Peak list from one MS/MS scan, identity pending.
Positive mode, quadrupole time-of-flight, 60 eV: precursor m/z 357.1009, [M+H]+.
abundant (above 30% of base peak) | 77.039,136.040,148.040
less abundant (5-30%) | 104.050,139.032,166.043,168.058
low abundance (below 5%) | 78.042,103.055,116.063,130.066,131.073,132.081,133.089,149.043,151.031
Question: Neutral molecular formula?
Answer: C19H17ClN2O3
Question: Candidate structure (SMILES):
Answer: O=C(CCn1c(=O)oc2ccccc21)N1CCc2ccc(Cl)cc2C1
